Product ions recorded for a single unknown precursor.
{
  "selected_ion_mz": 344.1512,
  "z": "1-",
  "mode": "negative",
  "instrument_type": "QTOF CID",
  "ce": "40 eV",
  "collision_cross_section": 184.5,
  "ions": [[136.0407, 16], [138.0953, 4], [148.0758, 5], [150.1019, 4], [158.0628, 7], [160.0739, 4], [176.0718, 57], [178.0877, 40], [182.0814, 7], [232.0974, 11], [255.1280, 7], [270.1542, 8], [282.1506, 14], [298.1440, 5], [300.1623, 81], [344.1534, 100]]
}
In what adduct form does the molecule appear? [M-H]-
What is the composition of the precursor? C19H22NO5-
Peak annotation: 300.1623 C18H22NO3-, 178.0877 C10H12NO2-, 176.0718 C10H10NO2-
Annotation, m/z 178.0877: C10H12NO2-
Determine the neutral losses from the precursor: CO2 (carbon dioxide) to 300.1623
Deduce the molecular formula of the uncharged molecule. C19H23NO5
Putative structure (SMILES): O=C(O)C12CCC(C(=O)NCc3ccc4c(c3)OCCCO4)(CC1)C2
